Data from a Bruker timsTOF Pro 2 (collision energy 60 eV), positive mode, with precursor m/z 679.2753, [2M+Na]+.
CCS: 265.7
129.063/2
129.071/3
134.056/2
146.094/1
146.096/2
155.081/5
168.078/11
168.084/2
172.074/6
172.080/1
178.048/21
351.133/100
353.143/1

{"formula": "C18H20N2O4", "fragments": "351.133 C18H20N2NaO4+; 172.074 C9H11NNaO+; 168.078 C10H11NNa+; 155.081 C7H11N2O2+", "groups": "carboxylic acid, amide, benzene ring, pyrrolidine", "name": "(5S)-5-phenyl-1-[5-(propan-2-yl)-1,2-oxazole-3-carbonyl]pyrrolidine-2-carboxylic acid", "smiles": "CC(C)c1cc(C(=O)N2C(C(=O)O)CCC2c2ccccc2)no1"}
